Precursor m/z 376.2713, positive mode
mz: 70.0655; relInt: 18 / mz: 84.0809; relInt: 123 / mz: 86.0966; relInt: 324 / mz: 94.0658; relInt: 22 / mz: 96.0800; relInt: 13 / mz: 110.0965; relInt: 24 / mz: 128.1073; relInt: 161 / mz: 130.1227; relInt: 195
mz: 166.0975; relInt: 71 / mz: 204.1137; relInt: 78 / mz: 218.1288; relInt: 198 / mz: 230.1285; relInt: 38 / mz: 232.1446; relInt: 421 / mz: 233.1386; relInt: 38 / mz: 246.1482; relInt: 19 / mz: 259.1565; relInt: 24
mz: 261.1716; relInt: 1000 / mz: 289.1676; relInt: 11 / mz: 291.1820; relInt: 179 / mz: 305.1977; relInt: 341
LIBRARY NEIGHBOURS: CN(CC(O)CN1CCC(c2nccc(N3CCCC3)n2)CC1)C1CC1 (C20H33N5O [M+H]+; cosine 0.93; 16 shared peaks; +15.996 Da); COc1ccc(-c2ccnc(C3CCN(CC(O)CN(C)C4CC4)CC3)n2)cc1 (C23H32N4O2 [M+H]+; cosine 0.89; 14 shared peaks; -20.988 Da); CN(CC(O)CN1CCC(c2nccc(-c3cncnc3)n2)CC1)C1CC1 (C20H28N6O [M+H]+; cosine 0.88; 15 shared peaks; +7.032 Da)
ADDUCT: [M+H]+
NEUTRAL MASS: 375.2634
CANDIDATE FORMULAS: C20H33N5O2 (+1.6 ppm), C15H34ClN9 (+3.9 ppm), C17H37N5O2S (-7.4 ppm), C17H34F5N3 (-8.7 ppm); 14 CHNOPSFCl formulas within 10 ppm
FORMULA: C20H33N5O2
FRAGMENTS: 305.1977 C16H25N4O2+, 261.1716 C14H21N4O+, 232.1446 C13H18N3O+
DIAGNOSTIC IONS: 84.0809 = tetrahydropyridinium (piperidine type)
SMILES: CN(CC(O)CN1CCC(c2nccc(N3CCOCC3)n2)CC1)C1CC1
INSTRUMENT: Bruker timsTOF Pro 2
COLLISION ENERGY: 40 eV
CCS: 200.5
